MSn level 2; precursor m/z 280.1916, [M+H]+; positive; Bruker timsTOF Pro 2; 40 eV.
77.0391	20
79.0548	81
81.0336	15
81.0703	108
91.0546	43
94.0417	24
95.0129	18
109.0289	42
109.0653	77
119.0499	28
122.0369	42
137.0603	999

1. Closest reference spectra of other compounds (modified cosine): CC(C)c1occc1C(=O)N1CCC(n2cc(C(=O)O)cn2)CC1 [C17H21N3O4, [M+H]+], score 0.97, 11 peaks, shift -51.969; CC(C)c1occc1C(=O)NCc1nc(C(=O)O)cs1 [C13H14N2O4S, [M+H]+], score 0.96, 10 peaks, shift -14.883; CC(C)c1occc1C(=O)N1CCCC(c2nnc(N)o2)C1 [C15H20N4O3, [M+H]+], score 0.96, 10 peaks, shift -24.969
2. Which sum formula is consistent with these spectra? C16H25NO3
3. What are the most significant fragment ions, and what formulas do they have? 137.0603 C8H9O2+, 122.0369 C7H6O2+, 109.0653 C7H9O+, 109.0289 C6H5O2+, 91.0546 C7H7+, 81.0703 C6H9+, 79.0548 C6H7+
4. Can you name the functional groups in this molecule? amide, methoxy, furan
5. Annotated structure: O=C(c1ccoc1C(C)C)N1CCCC(COC)CC1
